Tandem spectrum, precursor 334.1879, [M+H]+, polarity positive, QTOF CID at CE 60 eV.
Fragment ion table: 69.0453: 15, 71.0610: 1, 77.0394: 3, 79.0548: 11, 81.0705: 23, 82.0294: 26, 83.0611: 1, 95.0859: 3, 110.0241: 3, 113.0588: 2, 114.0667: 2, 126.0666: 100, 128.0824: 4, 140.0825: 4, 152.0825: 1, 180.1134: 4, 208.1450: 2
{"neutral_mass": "333.1801", "precursor_ion": "C16H24N5O3+", "fragments": "180.1134 C9H14N3O+; 140.0825 C6H10N3O+; 128.0824 C5H10N3O+; 126.0666 C5H8N3O+; 82.0294 C4H4NO+; 81.0705 C6H9+; 79.0548 C6H7+; 69.0453 C3H5N2+", "formula": "C16H23N5O3", "rdbe": "8", "groups": "amide", "smiles": "Cc1nocc1C(=O)NC1CCCCC1Cc1nn(C)c(=O)n1C"}
